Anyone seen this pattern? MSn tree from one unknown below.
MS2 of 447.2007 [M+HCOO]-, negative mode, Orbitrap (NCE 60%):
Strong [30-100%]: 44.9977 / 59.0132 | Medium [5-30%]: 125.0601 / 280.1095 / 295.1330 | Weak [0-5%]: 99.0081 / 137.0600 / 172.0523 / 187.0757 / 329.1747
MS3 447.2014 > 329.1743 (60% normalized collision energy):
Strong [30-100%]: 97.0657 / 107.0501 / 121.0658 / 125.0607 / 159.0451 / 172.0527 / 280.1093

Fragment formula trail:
C24H31O8- -(C4H6O4)-> C20H25O4-
Formula: C23H30O6
Np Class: Terpenoids; Steroids
Smiles: O=C(COC(C)=O)C1(O)CCC2C3CCC4=CC(=O)C=CC4(C)C3C(O)CC21C
Name: prednisolone acetate
